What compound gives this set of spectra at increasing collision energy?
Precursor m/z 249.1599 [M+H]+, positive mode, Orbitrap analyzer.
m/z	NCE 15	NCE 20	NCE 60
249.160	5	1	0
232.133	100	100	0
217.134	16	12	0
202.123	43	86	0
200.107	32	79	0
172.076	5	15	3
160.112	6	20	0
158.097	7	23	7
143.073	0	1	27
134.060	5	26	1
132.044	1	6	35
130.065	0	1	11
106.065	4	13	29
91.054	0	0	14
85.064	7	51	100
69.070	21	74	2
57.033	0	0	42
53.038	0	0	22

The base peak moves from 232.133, C14H18NO2+, at the lowest energy to 85.064, C5H9O+, at the highest.
1. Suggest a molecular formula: C14H20N2O2
2. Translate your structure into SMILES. NCc1cccc(NC(=O)CC2(OC)CCC2)c1
